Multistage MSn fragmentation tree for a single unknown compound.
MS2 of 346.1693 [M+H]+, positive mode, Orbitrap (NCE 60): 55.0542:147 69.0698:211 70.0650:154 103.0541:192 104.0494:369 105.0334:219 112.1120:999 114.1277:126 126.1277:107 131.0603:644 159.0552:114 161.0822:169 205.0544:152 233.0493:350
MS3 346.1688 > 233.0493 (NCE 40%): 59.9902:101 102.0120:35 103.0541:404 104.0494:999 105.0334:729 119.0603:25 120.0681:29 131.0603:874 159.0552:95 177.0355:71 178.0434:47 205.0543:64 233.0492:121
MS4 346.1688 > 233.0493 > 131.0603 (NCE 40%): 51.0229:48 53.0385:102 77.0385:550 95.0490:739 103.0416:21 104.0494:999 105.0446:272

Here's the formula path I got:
C17H24N5OS+ -(C7H15N)-> C10H9N4OS+
1. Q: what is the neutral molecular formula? C17H23N5OS
2. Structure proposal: CC1CCCC(C)N1C(=O)CSc1nnc(-c2ccccc2)n1N
